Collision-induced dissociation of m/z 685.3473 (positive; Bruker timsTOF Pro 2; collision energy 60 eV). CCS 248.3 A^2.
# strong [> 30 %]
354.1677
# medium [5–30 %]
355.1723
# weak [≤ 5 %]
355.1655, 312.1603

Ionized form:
[2M+Na]+
Suggest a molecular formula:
C19H25NO4
Product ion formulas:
354.1677 C19H25NNaO4+
Top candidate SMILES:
COc1cccc(C2(C(=O)N3CCC(C)(C(=O)O)C3)CCCC2)c1
